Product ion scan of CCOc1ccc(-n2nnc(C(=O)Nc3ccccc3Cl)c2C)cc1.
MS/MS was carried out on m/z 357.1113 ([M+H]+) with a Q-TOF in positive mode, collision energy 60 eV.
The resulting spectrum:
90.047 ... 12
91.055 ... 67
117.058 ... 74
118.065 ... 67
119.050 ... 21
128.050 ... 13
134.060 ... 23
145.053 ... 38
146.060 ... 100
162.092 ... 16
174.055 ... 43
